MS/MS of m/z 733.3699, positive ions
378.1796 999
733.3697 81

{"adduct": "[2M+Na]+", "neutral_mass": "355.1896", "formula": "C20H25N3O3", "fragments": "378.1796 C20H25N3NaO3+", "instrument": "Bruker timsTOF Pro 2", "collision_energy": "20 eV", "ccs": "268.4"}
